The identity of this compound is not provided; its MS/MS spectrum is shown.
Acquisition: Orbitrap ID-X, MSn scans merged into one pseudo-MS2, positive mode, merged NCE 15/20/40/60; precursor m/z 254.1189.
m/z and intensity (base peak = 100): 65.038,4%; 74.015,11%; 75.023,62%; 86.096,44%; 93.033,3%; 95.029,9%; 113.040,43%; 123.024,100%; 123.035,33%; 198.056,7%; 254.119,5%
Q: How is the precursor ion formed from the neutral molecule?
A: [M+H]+
Q: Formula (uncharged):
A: C13H16FNO3
Q: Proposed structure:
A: CCC(C)N(CC(=O)O)C(=O)c1ccc(F)cc1
